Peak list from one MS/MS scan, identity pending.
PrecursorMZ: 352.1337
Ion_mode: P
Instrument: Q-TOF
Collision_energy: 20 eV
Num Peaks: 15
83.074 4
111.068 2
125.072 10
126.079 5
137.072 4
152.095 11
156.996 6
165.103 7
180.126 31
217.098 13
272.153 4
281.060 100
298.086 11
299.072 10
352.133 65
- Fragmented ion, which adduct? [M+H]+
- Chemical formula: C16H21N3O4S
- Moieties: sulfonamide; benzene ring
- Can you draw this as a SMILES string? S(=O)(=O)(NCC1CC1)c1ccc(OCc2nnc(C(C)C)o2)cc1
